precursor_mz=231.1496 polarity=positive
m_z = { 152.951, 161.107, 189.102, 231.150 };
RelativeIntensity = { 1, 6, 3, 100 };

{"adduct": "[M+H]+", "formula": "C14H18N2O", "precursor_ion": "C14H19N2O+", "fragments": "189.102 C11H13N2O+, 161.107 C10H13N2+", "neutral_losses": "C3H6 (propene) to 189.102", "class": "Pyrazolopyridines", "smiles": "CC(C)C(=O)c1c(C(C)C)nn2ccccc12", "name": "ibudilast", "instrument": "Orbitrap ID-X", "collision_energy": "NCE 20%"}
